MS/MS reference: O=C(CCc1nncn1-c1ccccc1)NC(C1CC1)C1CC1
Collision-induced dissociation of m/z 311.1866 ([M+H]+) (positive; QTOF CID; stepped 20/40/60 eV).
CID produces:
strong (>30%): 95.0860 200.0824 311.1872
medium (5-30%): 67.0544 77.0388 91.0546 93.0703 158.0716 172.0870 217.1088
CCS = 181.4
